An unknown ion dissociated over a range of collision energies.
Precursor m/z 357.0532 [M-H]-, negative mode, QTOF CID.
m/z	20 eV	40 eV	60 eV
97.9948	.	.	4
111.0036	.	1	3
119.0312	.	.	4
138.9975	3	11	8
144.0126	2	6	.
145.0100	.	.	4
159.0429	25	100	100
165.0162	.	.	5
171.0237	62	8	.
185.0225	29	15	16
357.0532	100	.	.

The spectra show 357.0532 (C15H12F3N2O3S-) as the strongest signal at low energy, with 159.0429 (C8H6F3-) taking its place at high energy.
- Top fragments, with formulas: 185.0225 C9H4F3O-, 171.0237 C6H7N2O2S-, 159.0429 C8H6F3-, 138.9975 C5H3N2OS-
- Deduce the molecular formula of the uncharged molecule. C15H13F3N2O3S
- Inferred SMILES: COC(=O)Cc1csc(NC(=O)Cc2cccc(C(F)(F)F)c2)n1
